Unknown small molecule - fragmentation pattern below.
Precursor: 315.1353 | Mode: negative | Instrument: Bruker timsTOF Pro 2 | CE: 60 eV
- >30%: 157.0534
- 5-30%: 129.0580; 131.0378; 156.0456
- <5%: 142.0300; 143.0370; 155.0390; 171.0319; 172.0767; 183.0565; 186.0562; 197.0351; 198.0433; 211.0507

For [M-H]- the neutral molecule weighs 315.1353 + 1.0073 = 316.1426.
The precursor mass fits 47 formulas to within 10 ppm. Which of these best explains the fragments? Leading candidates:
C8H22FN6O4P +0.5 ppm, 97%
C17H20N2O4 +0.9 ppm, 100%
C15H17FN6O -7.0 ppm, 100%
Tied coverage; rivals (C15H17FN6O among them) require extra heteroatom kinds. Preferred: C17H20N2O4, +0.9 ppm, RDBE 9.
Here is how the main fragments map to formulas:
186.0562 C11H8NO2-, loss of C6H11NO2
157.0534 C10H7NO-, loss of C7H12NO3
156.0456 C10H6NO-, loss of C7H13NO3
129.0580 C9H7N-, loss of C8H12NO4
ID: COc1ccc2cc(C(=O)NC(C(=O)O)C(C)C)c(C)nc2c1  FORMULA: C17H20N2O4
